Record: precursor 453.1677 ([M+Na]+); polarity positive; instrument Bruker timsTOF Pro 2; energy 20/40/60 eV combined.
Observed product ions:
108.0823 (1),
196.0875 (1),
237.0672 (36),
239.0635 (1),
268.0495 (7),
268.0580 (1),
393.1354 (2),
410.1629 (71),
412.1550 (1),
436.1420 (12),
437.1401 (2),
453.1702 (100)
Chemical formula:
C20H26N6O3S
Losses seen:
H3N (ammonia) to 436.1420, CHNO (isocyanic acid) to 410.1629
What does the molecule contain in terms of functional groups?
amide; imide; urea; thioether; benzene ring
Compound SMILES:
CCc1ccccc1-n1cnnc1SCC(=O)NC1CCC(C(=O)NC(N)=O)CC1
